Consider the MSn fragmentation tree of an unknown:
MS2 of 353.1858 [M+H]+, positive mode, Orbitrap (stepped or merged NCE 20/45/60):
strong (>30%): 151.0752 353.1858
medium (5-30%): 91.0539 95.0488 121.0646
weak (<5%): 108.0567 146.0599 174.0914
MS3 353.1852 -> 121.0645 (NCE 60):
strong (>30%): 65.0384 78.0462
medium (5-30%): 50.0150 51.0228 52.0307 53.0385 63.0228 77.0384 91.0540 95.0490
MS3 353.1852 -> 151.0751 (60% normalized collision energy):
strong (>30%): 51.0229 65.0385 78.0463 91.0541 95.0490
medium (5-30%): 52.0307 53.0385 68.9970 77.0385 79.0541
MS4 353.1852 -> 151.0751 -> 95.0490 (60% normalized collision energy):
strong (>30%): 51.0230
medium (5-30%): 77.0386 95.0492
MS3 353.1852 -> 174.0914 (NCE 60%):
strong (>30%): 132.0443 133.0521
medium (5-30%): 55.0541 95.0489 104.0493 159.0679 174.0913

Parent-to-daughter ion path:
C21H25N2O3+ -(C13H16N2O2)-> C8H9O+
C21H25N2O3+ -(C12H14N2O)-> C9H11O2+ -(C3H4O)-> C6H7O+
C21H25N2O3+ -(C10H13NO2)-> C11H12NO+
What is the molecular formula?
C21H24N2O3
Proposed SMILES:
COc1cc(CN2CCCC(c3nc4ccccc4o3)C2)cc(OC)c1
